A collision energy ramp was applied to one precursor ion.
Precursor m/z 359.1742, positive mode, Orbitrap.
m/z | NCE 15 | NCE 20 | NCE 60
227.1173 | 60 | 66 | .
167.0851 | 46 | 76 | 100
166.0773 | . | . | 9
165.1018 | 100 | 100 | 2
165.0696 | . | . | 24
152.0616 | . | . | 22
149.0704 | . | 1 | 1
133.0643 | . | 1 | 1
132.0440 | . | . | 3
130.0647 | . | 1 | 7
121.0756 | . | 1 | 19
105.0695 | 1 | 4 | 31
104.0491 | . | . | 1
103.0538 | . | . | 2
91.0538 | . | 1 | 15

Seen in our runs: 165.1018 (C9H13N2O+) tops the low-energy scan, 167.0851 (C13H11+) tops the high-energy scan.
Adduct	[M+H]+
Fragments	227.1173 C14H15N2O+; 167.0851 C13H11+; 165.1018 C9H13N2O+; 165.0696 C13H9+; 121.0756 C7H9N2+; 105.0695 C8H9+; 91.0538 C7H7+
Formula	C23H22N2O2
Smiles	O=C(CCc1ccccc1)NNC(=O)C(c1ccccc1)c1ccccc1
